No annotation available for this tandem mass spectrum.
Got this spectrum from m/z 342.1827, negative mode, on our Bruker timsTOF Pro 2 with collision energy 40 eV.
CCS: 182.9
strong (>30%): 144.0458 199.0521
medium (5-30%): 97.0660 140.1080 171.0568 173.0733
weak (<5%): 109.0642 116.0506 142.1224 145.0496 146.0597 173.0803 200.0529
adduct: [M-H]-
formula: C19H25N3O3
smiles: CN(CC1CCCCC1O)C(=O)NCc1cc(=O)[nH]c2ccccc12
